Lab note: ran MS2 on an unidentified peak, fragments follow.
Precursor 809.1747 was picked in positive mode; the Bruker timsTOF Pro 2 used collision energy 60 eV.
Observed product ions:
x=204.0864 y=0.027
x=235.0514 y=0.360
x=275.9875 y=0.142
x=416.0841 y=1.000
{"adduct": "[2M+Na]+", "formula": "C16H19N5O3S2", "groups": "amide; thioether; furan", "smiles": "CC(C)(C)c1cc(NC(=O)CSc2nnc(NCc3ccco3)s2)on1"}
